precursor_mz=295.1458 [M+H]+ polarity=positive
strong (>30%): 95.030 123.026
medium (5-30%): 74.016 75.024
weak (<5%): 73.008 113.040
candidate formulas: C8H19FN8OS (-0.5 ppm), C15H19FN2O3 (+1.9 ppm), C10H22N4O4S (+8.0 ppm); 25 CHNOPSFCl formulas within 10 ppm
formula: C15H19FN2O3
precursor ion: C15H20FN2O3+
fragments: 123.026 C7H4FO+, 95.030 C6H4F+
smiles: CC(C(=O)O)N1CCCN(C(=O)c2ccc(F)cc2)CC1
instrument: Bruker timsTOF Pro 2
collision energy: 60 eV
ccs: 164.7
